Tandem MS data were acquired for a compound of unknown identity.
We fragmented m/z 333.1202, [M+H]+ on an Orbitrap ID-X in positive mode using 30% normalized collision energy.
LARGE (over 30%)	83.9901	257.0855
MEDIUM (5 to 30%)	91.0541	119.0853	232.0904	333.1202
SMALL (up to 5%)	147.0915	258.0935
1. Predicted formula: C16H20N4S2
2. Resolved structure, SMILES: CCCSCc1nnc2sc(C(CC)c3ccccc3)nn12
3. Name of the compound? 6-(1-phenylpropyl)-3-[(propylsulfanyl)methyl][1,2,4]triazolo[3,4-b][1,3,4]thiadiazole
